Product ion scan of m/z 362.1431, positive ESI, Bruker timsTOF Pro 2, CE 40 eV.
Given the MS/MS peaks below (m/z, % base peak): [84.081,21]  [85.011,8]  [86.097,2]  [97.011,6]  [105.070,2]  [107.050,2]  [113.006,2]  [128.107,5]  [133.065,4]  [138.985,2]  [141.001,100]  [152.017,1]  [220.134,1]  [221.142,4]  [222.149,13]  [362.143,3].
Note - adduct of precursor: [M+H]+
What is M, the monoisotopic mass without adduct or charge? 361.1348
Composition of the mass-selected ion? C19H24NO4S+
Peak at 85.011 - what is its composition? C4H5S+
Empirical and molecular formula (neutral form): C19H23NO4S
Unsaturation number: 9
Tentative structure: CC1(C)CN(Cc2ccsc2C(=O)O)CC(COc2ccccc2)O1
